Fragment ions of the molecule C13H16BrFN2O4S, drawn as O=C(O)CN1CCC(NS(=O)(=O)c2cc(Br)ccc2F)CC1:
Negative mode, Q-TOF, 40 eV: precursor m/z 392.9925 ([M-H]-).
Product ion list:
78.919 (100, Br-), 98.926 (2), 120.011 (3, C3H6NO2S-), 172.941 (23, C6H3BrF-), 209.993 (2), 213.966 (2), 218.912 (9, C6H4BrO2S-), 221.992 (9), 231.908 (6, C6H3BrNO2S-), 237.004 (2), 251.913 (43, C6H4BrFNO2S-), 271.938 (9, C9H7BrNO2S-), 271.943 (2), 285.952 (3), 328.997 (2, C12H14BrN2O2S-), 334.989 (12, C11H13BrFN2O2S-), 349.003 (17, C12H15BrFN2O2S-), 349.015 (2)
CCS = 178.7
